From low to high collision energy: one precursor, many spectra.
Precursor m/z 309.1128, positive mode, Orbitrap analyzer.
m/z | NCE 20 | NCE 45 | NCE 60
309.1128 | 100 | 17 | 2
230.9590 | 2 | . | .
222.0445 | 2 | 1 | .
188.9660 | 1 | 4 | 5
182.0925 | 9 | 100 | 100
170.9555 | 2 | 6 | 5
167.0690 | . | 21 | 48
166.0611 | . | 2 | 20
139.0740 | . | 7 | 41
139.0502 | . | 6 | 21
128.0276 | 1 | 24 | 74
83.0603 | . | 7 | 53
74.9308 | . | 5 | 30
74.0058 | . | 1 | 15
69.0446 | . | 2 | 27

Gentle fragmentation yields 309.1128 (C12H17N6O2S+) as the main ion, while stronger fragmentation makes 182.0925 (C8H12N3O2+) the main ion.
{"adduct": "[M+H]+", "fragments": "182.0925 C8H12N3O2+; 167.0690 C7H9N3O2+; 166.0611 C7H8N3O2+; 139.0740 C6H9N3O+; 139.0502 C6H7N2O2+; 128.0276 C4H6N3S+; 83.0603 C4H7N2+", "formula": "C12H16N6O2S", "smiles": "COc1cc(OC)nc(N2CCN(c3cnsn3)CC2)n1"}
